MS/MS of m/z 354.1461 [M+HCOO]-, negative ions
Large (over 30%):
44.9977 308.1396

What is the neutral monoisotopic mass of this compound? 309.1477. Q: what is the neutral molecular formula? C18H19N3O2. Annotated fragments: 308.1396 C18H18N3O2-. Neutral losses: CH2O2 (formic acid from the adduct) to 308.1396. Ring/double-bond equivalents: 11. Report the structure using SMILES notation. COc1ccc(CCNc2cnc3ccccc3n2)cc1OC. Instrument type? Orbitrap ID-X. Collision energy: 15% (normalized).
